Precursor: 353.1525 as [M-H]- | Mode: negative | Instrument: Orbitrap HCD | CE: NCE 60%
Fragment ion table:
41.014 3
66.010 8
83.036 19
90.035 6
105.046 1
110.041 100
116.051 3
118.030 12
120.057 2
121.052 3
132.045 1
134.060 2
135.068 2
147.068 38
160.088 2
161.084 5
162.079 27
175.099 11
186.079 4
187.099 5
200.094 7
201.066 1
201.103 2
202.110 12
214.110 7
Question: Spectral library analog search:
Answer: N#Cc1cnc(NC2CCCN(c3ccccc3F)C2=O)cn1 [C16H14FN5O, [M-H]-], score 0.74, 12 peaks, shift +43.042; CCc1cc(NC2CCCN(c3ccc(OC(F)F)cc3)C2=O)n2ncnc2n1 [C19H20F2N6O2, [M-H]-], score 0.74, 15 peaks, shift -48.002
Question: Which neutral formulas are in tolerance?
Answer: C19H27ClO4 (0.0 ppm), C18H27FN2S2 (-0.5 ppm), C23H21F3 (+0.7 ppm), C18H19FN6O (-1.9 ppm), C11H24FN6O4P (+4.8 ppm); 30 CHNOPSFCl formulas within 5 ppm
Question: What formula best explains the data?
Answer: C18H19FN6O
Question: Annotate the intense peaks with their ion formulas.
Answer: 162.079 C7H8N5-; 147.068 C7H7N4-; 110.041 C6H5FN-
Question: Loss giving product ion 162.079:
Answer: C11H10FNO
Question: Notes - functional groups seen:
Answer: lactam, benzene ring, pyrimidine, aryl fluoride
Question: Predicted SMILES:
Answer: CCc1cc(NC2CCCN(c3ccccc3F)C2=O)n2ncnc2n1
